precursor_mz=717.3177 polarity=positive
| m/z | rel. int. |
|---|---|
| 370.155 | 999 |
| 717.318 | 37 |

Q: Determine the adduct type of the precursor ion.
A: [2M+Na]+
Q: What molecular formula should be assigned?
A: C18H22FN3O3
Q: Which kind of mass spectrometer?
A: Bruker timsTOF Pro 2
Q: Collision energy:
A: 20 eV
Q: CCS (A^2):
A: 245.6
